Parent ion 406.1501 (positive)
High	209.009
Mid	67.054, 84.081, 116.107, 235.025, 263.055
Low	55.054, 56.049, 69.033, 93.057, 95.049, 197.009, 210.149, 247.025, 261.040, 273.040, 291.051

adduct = [M+H]+
candidate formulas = C18H23ClF3N3O2 (-0.7 ppm), C20H23NO8 (+1.1 ppm), C21H19N5O4 (-2.2 ppm), C15H24ClN5O6 (+3.2 ppm), C14H25ClN7O3P (-4.1 ppm); 68 CHNOPSFCl formulas within 5 ppm
formula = C18H23ClF3N3O2
fragments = 263.055 C11H11ClF3N2+; 235.025 C9H7ClF3N2+; 209.009 C7H5ClF3N2+; 197.009 C6H5ClF3N2+; 116.107 C6H14NO+; 95.049 C6H7O+; 84.081 C5H10N+; 67.054 C5H7+
smiles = COC1CCCN(C(=O)C2CCN(c3ncc(C(F)(F)F)cc3Cl)CC2)C1
instrument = Orbitrap ID-X
collision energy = NCE 60%
